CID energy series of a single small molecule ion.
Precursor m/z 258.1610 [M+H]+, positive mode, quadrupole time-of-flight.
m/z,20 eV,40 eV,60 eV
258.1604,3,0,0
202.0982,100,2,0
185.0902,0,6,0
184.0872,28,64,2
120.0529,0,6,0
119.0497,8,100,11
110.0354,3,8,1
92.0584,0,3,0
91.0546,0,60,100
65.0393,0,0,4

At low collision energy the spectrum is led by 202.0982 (C11H12N3O+); at high energy, 91.0546 (C7H7+) takes over.
{"fragments": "202.0982 C11H12N3O+; 184.0872 C11H10N3+; 119.0497 C8H7O+; 91.0546 C7H7+", "formula": "C15H19N3O", "name": "N-[1-(butan-2-yl)-1H-pyrazol-5-yl]-3-methylbenzamide", "smiles": "CCC(C)n1nccc1NC(=O)c1cccc(C)c1"}
